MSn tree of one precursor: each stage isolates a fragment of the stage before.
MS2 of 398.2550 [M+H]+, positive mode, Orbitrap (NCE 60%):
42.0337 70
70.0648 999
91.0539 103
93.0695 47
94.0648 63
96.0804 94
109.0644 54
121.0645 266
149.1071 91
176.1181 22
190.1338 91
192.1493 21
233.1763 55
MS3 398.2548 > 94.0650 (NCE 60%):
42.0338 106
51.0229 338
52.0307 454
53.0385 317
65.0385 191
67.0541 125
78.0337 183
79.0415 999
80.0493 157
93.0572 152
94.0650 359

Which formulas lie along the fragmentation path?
C22H32N5O2+ -(C16H24N4O2)-> C6H8N+
Q: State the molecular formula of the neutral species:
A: C22H31N5O2
Q: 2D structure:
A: COc1ccccc1CNC(=O)CN1CCC(c2nc(C)n3c2CNCC3)CC1
